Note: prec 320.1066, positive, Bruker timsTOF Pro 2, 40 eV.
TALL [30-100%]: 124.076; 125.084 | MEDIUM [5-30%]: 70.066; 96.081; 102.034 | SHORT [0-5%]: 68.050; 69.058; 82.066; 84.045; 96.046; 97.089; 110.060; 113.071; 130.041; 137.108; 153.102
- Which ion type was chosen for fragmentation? [M+H]+
- Neutral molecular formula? C15H17N3O3S
- Structure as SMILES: C(=C)CN1CCC(N(C)S(=O)(=O)c2ccccc2C#N)C1=O
- What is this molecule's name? 2-cyano-N-methyl-N-[2-oxo-1-(prop-2-en-1-yl)pyrrolidin-3-yl]benzene-1-sulfonamide
